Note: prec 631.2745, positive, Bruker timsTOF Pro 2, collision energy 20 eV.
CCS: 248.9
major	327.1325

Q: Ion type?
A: [2M+Na]+
Q: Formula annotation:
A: C16H20N2O4
